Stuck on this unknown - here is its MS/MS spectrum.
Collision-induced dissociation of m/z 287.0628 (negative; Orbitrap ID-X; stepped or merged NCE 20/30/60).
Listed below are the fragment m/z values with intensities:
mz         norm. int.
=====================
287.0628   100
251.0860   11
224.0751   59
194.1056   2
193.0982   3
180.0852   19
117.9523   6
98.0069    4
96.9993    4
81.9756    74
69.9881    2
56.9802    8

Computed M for [M-H]-: 287.0628 + 1.0073 = 288.0701
Tolerance 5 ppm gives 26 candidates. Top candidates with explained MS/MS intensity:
C12H17ClN2O2S +0.5 ppm, 100%
C11H17N2O3PS +1.1 ppm, 94%
C8H18FN2O4PS -2.8 ppm, 91%
Peak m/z 251.0860 is consistent with C12H15N2O2S-, a subformula of C12H17ClN2O2S but not of C11H17N2O3PS.
The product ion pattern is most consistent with C12H17ClN2O2S (mass error +0.5 ppm, RDBE 5).
Fragment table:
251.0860 C12H15N2O2S-, loss of hydrogen chloride (ClH)
224.0751 C11H14NO2S-, loss of CH2ClN
117.9523 C3HClNS-, loss of C9H15NO2
98.0069 C4H4NS-, loss of C8H12ClNO2
96.9993 C4H3NS-, loss of C8H13ClNO2
81.9756 C3NS-, loss of C9H16ClNO2
Parts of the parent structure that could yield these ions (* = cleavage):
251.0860 *c1cnc(CN2CCC(CC)(C(=O)O)CC2)s1
117.9523 *c1ncc(Cl)s1
98.0069 *Cc1ncc(*)s1
96.9993 *Cc1ncc(*)s1
Spectrum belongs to 1-[(5-chloro-1,3-thiazol-2-yl)methyl]-4-ethylpiperidine-4-carboxylic acid (C12H17ClN2O2S); structure given as C1CC(CC)(C(=O)O)CCN1Cc1ncc(Cl)s1.
